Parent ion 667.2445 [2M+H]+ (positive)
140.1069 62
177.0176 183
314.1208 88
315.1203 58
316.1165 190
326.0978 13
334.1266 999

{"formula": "C15H18F3NO4", "smiles": "Cc1occ(C(F)(F)F)c1C(=O)N1CCCC(CC(=O)O)CC1", "instrument": "Bruker timsTOF Pro 2", "collision_energy": "40 eV", "ccs": "225.5"}
